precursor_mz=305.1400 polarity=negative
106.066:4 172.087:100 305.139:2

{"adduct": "[M-H]-", "neutral_mass": "306.1481", "candidate_formulas": "C10H22N6O3S (-0.4 ppm), C15H24F2O2S (+2.5 ppm), C18H18N4O (-2.6 ppm), C10H20ClFN8 (-3.5 ppm), C15H27FOS2 (-4.8 ppm); 14 CHNOPSFCl formulas within 5 ppm", "formula": "C18H18N4O", "smiles": "Cc1ccc(NC(=O)Nc2cc(C)nn2-c2ccccc2)cc1", "name": "N-(4-methylphenyl)-N'-(3-methyl-1-phenyl-1H-pyrazol-5-yl)urea", "instrument": "Orbitrap ID-X", "collision_energy": "NCE 20"}
